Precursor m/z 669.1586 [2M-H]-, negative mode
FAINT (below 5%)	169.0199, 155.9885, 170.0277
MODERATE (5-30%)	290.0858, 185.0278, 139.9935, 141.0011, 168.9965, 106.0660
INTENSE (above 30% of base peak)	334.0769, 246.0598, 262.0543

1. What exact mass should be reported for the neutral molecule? 335.0827
2. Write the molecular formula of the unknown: C16H17NO5S
3. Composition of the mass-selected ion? C32H33N2O10S2-
4. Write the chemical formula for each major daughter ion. 290.0858 C15H16NO3S-; 262.0543 C13H12NO3S-; 246.0598 C13H12NO2S-; 185.0278 C8H9O3S-; 168.9965 C7H5O3S-; 141.0011 C6H5O2S-; 139.9935 C6H4O2S-; 106.0660 C7H8N-
5. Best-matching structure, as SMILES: C(C)Oc1ccc(S(=O)(=O)Nc2ccc(C)cc2)cc1C(=O)O
6. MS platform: Bruker timsTOF Pro 2
7. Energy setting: stepped 20/40/60 eV
8. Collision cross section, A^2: 242.3
